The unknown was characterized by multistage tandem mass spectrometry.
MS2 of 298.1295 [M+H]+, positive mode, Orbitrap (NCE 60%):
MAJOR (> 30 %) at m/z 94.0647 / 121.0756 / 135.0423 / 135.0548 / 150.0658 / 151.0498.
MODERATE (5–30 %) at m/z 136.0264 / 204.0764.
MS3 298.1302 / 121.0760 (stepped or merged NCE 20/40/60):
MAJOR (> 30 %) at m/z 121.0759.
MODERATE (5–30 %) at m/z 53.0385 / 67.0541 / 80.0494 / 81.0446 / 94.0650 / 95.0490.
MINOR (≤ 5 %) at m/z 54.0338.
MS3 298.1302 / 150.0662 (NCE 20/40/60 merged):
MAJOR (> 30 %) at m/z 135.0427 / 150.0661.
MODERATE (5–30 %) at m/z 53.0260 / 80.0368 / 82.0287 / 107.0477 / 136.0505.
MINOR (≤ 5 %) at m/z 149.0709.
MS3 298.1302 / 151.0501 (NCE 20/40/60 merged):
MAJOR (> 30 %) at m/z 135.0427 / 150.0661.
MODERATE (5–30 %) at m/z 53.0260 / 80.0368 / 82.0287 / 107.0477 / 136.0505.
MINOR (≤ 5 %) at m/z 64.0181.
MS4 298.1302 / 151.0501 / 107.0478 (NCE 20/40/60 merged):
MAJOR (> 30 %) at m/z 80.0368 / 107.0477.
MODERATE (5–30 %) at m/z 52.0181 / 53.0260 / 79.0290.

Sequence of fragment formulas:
C15H16N5O2+, minus C8H7N3O2 gives C7H9N2+
C15H16N5O2+, minus C8H8N2O gives C7H8N3O+
Question: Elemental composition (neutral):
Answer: C15H15N5O2
Question: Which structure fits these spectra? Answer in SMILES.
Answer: COc1ccc(-c2noc(C3CCc4[nH]ncc4C3)n2)cn1
